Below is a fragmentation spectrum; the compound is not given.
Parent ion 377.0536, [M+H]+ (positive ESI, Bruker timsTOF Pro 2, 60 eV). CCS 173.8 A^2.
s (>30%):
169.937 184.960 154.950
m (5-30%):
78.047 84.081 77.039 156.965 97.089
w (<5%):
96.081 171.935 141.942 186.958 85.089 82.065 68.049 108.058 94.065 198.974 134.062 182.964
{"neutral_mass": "376.0456", "precursor_ion": "C14H22BrN2O3S+", "fragments": "184.960 C7H6BrO+; 169.937 C6H3BrO+; 156.965 C6H6Br+; 154.950 C6H4Br+; 97.089 C6H11N+; 84.081 C5H10N+; 78.047 C6H6+; 77.039 C6H5+", "diagnostic_ions": "84.081 = tetrahydropyridinium (piperidine type), 77.039 = phenyl", "formula": "C14H21BrN2O3S", "rdbe": "5", "groups": "methoxy; secondary amine; sulfonamide; benzene ring; piperidine; aryl bromide", "smiles": "CNCC1CCN(S(=O)(=O)c2cc(OC)ccc2Br)CC1"}
